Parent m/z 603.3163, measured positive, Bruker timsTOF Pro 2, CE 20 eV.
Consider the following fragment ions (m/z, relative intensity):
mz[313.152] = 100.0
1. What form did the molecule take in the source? [2M+Na]+
2. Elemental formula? C16H22N2O3
3. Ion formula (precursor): C32H44N4NaO6+
4. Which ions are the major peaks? 313.152 C16H22N2NaO3+
